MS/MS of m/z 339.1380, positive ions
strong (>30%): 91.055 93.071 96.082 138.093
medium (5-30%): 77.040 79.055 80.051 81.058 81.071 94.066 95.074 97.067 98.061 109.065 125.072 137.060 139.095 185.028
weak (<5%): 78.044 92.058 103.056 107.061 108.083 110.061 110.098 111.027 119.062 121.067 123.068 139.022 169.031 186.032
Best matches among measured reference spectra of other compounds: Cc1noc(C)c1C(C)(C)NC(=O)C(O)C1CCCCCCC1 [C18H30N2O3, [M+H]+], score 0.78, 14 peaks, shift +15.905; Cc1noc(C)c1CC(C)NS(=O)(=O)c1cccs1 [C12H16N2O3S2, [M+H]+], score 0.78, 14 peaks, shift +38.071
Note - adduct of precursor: [M+H]+
What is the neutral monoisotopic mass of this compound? 338.1300
Formulas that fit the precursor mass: C14H16F2N6O2 (+1.3 ppm), C16H22N2O4S (+2.1 ppm), C14H19FN6OS (-5.3 ppm), C8H21ClF2N6O4 (+7.8 ppm); 67 CHNOPSFCl formulas within 10 ppm
Write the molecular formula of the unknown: C16H22N2O4S
Annotated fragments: 138.093 C8H12NO+, 96.082 C6H10N+, 91.055 C7H7+
Give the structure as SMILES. CCC(NS(=O)(=O)c1cc(C)ccc1OC)c1c(C)noc1C
Instrument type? Bruker timsTOF Pro 2
CE: 40 eV
CCS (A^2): 177.3
